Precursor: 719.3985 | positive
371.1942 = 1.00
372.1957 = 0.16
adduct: [2M+Na]+
formula: C19H28N2O4
rdbe: 7
instrument: Bruker timsTOF Pro 2
collision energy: 20/40/60 eV combined
ccs: 273.6
